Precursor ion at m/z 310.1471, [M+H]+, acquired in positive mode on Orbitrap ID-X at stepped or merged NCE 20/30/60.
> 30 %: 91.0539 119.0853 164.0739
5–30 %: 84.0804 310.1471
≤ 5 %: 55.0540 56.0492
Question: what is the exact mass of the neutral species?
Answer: 309.1399
Question: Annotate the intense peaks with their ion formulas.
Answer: 164.0739 C6H14NO2S+; 119.0853 C9H11+; 91.0539 C7H7+; 84.0804 C5H10N+; 56.0492 C3H6N+
Question: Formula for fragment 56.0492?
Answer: C3H6N+
Question: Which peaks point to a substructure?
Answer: 91.0539 = benzyl/tropylium; 84.0804 = tetrahydropyridinium (piperidine type)
Question: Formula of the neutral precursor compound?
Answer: C16H23NO3S
Question: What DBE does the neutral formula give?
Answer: 6
Question: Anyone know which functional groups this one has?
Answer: amide, sulfone, benzene ring, piperidine
Question: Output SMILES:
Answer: CCC(C(=O)N1CCC(S(C)(=O)=O)CC1)c1ccccc1
